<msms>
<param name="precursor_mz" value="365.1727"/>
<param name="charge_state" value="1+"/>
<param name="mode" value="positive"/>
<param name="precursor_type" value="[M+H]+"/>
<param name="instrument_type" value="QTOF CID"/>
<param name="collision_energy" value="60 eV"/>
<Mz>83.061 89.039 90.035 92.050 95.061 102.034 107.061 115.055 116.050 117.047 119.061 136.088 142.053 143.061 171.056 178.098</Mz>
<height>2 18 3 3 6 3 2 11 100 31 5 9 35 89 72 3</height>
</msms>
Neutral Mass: 364.1648
Precursor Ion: C19H21N6O2+
Fragments: 171.056 C10H7N2O+, 143.061 C9H7N2+, 142.053 C9H6N2+, 136.088 C7H10N3+, 117.047 C7H5N2+, 116.050 C8H6N+, 95.061 C5H7N2+, 89.039 C7H5+
Formula: C19H20N6O2
Rdbe: 13
Groups: amide, lactam, benzene ring, pyrazole
Smiles: Cn1nccc1C1NC(=O)CCC1NC(=O)c1ccc(-n2cccn2)cc1
